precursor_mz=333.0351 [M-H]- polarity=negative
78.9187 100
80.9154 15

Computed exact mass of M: 334.0429. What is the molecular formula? C14H15BrN4O. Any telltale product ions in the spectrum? 78.9187 = bromide. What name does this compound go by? 3-(5-bromo-6-methylpyridin-2-yl)-1-[2-(pyridin-3-yl)ethyl]urea. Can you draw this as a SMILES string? c1(CCNC(=O)Nc2ccc(Br)c(C)n2)cccnc1. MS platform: Bruker timsTOF Pro 2. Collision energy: 60 eV. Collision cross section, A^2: 172.3.
